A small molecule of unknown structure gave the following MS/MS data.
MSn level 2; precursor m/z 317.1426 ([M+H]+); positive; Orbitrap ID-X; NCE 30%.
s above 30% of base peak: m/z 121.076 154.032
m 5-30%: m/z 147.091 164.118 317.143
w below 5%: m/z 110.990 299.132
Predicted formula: C16H20N4OS. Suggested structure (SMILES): O=C(NCCN1CCN(c2ccccn2)CC1)c1cccs1.
